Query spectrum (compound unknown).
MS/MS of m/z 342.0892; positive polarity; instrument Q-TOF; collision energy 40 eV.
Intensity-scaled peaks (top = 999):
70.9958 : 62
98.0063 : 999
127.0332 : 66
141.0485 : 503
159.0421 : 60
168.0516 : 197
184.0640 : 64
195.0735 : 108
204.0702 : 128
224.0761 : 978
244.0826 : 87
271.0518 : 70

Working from [M+H]+: M = 342.0892 - 1.0073 = 341.0819 Da.
Candidates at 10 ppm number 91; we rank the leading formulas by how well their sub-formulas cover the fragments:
C10H12FN9O2S +0.2 ppm, 100%
C12H15F4N3O2S -0.5 ppm, 100%
C15H14F3N3OS +2.8 ppm, 100%
Both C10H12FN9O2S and C15H14F3N3OS rationalize the MS/MS pattern to the same extent, and the correct formula is C15H14F3N3OS (+2.8 ppm, RDBE 9).
Annotated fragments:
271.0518 C12H10F3N2S+, loss of C3H5NO
224.0761 C11H10F2N2O+, loss of C4H5FNS
204.0702 C11H9FN2O+, loss of C4H6F2NS
159.0421 C8H6F3+, loss of C7H9N3OS
141.0485 C6H9N2S+, loss of C9H6F3NO
98.0063 C4H4NS+, loss of C11H11F3N2O
For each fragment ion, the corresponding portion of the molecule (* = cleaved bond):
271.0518 *C(c1ccccc1C(F)(F)F)N(*)Cc1cscn1
159.0421 *C(*)c1ccccc1C(F)(F)F
141.0485 *CCN(*)Cc1cscn1
98.0063 *Cc1cscn1
Taken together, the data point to s1cnc(CN2CCNC(=O)C2c2ccccc2C(F)(F)F)c1 (C15H14F3N3OS).
